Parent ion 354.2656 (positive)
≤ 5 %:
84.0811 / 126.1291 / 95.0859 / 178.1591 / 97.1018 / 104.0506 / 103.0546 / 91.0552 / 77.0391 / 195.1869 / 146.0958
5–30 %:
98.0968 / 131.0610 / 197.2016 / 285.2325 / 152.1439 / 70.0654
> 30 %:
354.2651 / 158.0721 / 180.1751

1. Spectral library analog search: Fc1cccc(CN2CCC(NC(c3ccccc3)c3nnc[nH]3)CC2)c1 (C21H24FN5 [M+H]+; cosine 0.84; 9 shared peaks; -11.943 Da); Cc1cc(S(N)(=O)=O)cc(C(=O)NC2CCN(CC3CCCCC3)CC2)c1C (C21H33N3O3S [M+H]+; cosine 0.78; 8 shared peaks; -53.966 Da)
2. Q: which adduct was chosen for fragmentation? [M+H]+
3. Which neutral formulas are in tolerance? C21H31N5 (+1.1 ppm), C18H32FN5O (-2.2 ppm), C15H33F2N5O2 (-5.4 ppm), C18H37F2NOS (+5.5 ppm); 15 CHNOPSFCl formulas within 10 ppm
4. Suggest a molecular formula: C21H31N5
5. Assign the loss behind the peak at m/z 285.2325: C2H3N3
6. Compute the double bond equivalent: 9
7. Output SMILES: c1ccc(C(NC2CCN(CC3CCCCC3)CC2)c2nnc[nH]2)cc1
8. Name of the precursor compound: 1-(cyclohexylmethyl)-N-[phenyl(4H-1,2,4-triazol-3-yl)methyl]piperidin-4-amine
9. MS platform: Bruker timsTOF Pro 2
10. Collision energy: stepped 20/40/60 eV
11. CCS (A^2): 187.7
